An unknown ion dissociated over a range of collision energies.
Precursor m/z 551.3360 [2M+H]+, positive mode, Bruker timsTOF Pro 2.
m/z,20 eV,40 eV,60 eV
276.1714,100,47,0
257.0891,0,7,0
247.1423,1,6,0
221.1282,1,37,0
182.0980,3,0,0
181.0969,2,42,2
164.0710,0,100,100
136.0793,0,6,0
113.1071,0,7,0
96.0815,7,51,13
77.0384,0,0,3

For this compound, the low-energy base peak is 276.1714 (C15H22N3O2+) and the high-energy base peak is 164.0710 (C9H10NO2+).
Formula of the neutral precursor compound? C15H21N3O2. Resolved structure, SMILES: CCc1nc(O)c(C(=O)NC2CC3(C2)CC3N)cc1C. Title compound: N-{1-aminospiro[2.3]hexan-5-yl}-6-ethyl-2-hydroxy-5-methylpyridine-3-carboxamide.
